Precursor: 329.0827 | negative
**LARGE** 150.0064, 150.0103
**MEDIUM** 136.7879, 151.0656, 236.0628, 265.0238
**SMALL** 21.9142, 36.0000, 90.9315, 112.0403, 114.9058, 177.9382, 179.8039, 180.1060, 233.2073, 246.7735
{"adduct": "[M-H]-", "candidate_formulas": "C8H13F3N6O5 (+0.1 ppm), C19H16F2OS (+3.0 ppm), C11H21ClFN2O4P (-3.6 ppm), C16H15ClN4O2 (+4.9 ppm), C11H13ClF2N8 (-6.1 ppm); 82 CHNOPSFCl formulas within 10 ppm", "formula": "C16H15ClN4O2", "fragments": "112.0403 C5H6NO2-; 36.0000 C3-", "smiles": "O=C(NC1CC(O)C1n1cccn1)c1[nH]c2ccccc2c1Cl", "instrument": "Bruker timsTOF Pro 2", "collision_energy": "60 eV", "ccs": "182.8"}
